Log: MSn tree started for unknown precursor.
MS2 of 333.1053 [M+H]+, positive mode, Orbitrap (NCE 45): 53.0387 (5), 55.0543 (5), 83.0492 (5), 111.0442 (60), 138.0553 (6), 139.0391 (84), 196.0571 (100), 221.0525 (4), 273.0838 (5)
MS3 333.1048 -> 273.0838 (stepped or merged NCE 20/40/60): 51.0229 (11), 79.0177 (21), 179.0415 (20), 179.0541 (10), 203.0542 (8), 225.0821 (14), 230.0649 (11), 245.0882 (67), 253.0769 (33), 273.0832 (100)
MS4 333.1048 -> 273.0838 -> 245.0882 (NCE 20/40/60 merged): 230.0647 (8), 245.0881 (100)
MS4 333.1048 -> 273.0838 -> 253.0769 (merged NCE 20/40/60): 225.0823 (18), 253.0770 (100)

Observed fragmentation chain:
C17H15F2N2O3+ -(C2H4O2)-> C15H11F2N2O+ -(CO)-> C14H11F2N2+
C17H15F2N2O3+ -(C2H4O2)-> C15H11F2N2O+ -(FH)-> C15H10FN2O+
1. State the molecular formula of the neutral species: C17H14F2N2O3
2. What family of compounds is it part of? Quinolines and derivatives / Haloquinolines
3. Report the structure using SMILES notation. COCc1ccc(C(=O)Nc2cc(C)nc3c(F)cc(F)cc23)o1
